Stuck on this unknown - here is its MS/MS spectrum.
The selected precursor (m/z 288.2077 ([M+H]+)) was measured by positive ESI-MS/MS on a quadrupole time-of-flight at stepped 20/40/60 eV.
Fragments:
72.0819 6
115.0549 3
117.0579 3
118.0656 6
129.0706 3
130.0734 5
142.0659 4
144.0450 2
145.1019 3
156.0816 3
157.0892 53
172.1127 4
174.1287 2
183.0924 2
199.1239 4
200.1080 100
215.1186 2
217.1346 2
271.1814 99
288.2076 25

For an [M+H]+ ion, the uncharged species has mass 288.2077 - 1.0073 = 287.2004 Da.
8 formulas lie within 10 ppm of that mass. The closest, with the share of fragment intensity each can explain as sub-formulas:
C17H25N3O +2.3 ppm, 96%
C7H23F2N9O +3.7 ppm, 69%
C10H22FN9 +7.7 ppm, 24%
Most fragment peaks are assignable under C17H25N3O, so it is kept (+2.3 ppm, RDBE 7).
Reading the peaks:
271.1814 C17H23N2O+, loss of ammonia (H3N)
200.1080 C13H14NO+, loss of C4H12N2
199.1239 C13H15N2+, loss of C4H11NO
172.1127 C12H14N+, loss of C5H12N2O
157.0892 C11H11N+, loss of C6H15N2O
156.0816 C11H10N+, loss of C6H16N2O
118.0656 C8H8N+, loss of C9H18N2O
72.0819 C4H10N+, loss of C13H16N2O
Conclusion: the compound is CC(C)(CN)NC(=O)c1cc2cc(C(C)(C)C)ccc2[nH]1, formula C17H25N3O.
